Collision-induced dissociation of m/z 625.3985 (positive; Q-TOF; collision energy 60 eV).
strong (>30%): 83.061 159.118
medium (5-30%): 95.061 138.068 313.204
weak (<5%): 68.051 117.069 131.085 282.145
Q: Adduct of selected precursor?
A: [2M+H]+
Q: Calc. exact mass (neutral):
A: 312.1950
Q: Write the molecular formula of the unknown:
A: C18H24N4O
Q: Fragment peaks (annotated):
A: 313.204 C18H25N4O+, 159.118 C12H15+, 138.068 C6H8N3O+, 95.061 C5H7N2+, 83.061 C4H7N2+
Q: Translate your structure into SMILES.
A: CC(NC(=O)NCc1cnn(C)c1)c1ccc2c(c1)CCCC2
Q: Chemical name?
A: 3-[(1-methyl-1H-pyrazol-4-yl)methyl]-1-[1-(5,6,7,8-tetrahydronaphthalen-2-yl)ethyl]urea
